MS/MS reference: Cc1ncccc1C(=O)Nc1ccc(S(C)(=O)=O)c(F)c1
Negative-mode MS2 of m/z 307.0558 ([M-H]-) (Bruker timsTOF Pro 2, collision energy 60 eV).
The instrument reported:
228.0704 [5] / 207.0565 [12] / 172.9952 [4] / 136.0204 [47] / 116.0142 [100] / 109.0333 [30] / 89.0270 [7] / 88.0192 [20]
